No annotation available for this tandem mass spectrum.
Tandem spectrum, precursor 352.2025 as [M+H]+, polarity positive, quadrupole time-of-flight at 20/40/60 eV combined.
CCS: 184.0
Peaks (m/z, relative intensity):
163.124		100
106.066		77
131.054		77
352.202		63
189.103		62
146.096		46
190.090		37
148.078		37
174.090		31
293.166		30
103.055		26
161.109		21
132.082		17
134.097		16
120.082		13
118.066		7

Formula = C21H25N3O2
Smiles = CC(=O)NC(CC(=O)N1CCN(C)c2ccccc2C1)c1ccccc1
